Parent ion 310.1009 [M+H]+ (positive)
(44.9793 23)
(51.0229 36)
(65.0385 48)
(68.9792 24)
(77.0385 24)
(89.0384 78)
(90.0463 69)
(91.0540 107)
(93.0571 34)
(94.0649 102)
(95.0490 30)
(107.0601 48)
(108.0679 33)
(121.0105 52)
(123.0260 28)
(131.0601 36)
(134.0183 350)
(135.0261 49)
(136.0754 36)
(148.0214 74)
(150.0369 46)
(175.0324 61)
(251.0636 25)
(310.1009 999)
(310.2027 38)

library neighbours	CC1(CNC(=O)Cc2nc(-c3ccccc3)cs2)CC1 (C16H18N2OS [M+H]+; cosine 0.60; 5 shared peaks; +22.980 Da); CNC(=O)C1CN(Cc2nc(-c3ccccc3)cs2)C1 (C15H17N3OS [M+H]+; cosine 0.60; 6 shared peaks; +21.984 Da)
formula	C17H15N3OS
fragments	175.0324 C9H7N2S+; 107.0601 C6H7N2+; 94.0649 C6H8N+
diagnostic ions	77.0385 = phenyl
smiles	CC(=O)Nc1ccc(Nc2nc(-c3ccccc3)cs2)cc1
instrument	Orbitrap ID-X, MSn scans merged into one pseudo-MS2
collision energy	merged NCE 20/40/60
